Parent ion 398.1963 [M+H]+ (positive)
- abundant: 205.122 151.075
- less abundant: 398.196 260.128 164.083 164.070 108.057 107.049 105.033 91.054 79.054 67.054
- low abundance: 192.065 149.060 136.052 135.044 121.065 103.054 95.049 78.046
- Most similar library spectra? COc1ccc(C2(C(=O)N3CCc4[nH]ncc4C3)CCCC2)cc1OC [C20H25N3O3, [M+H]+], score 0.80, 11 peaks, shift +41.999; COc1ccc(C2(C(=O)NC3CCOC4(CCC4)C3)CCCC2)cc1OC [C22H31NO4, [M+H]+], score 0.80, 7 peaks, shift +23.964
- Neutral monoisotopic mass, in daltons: 397.1889
- Which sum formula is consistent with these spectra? C23H27NO5
- Precursor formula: C23H28NO5+
- Enter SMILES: CCOC(=O)c1ccc(NC(=O)C2(c3ccc(OC)c(OC)c3)CCCC2)cc1
- MS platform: Orbitrap ID-X, MSn scans merged into one pseudo-MS2
- Collision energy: NCE 20/30/40/60 merged
